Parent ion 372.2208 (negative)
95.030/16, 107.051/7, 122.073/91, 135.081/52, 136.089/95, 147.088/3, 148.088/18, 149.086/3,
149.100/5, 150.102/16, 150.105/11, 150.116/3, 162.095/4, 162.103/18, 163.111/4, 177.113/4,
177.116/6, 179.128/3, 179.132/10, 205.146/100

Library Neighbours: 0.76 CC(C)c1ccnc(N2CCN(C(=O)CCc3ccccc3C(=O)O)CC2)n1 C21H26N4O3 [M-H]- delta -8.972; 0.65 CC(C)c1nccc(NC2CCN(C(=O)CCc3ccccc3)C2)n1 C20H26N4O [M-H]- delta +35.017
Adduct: [M-H]-
Neutral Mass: 373.2278
Candidate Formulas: C20H28FN5O (+0.8 ppm), C11H31N7O7 (-1.1 ppm), C20H31N5S (-5.2 ppm), C12H29F2N7O4 (+8.5 ppm); 30 CHNOPSFCl formulas within 10 ppm
Formula: C20H28FN5O
Fragments: 205.146 C11H17N4-; 148.088 C8H10N3-; 122.073 C6H8N3-
Smiles: CCc1nc(C2CCN(C(C)C(=O)N(C)Cc3cccc(F)c3)CC2)n[nH]1
Instrument: Bruker timsTOF Pro 2
Collision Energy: 60 eV
Ccs: 193.3
